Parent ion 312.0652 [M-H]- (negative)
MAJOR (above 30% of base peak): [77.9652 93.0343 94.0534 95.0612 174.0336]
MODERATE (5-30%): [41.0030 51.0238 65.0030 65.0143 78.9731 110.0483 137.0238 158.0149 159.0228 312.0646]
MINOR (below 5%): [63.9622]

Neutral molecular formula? C12H15N3O5S. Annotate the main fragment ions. 174.0336 C5H8N3O2S-, 159.0228 C5H7N2O2S-, 158.0149 C5H6N2O2S-, 95.0612 C5H7N2-, 94.0534 C5H6N2-, 93.0343 C6H5O-, 77.9652 NO2S-, 51.0238 C4H3-. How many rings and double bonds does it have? 7. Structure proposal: Cc1n[nH]c(C)c1S(=O)(=O)NCc1cc(C(=O)O)c(C)o1. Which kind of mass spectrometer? Orbitrap ID-X, MSn scans merged into one pseudo-MS2. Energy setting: stepped or merged NCE 20/30/40/60.
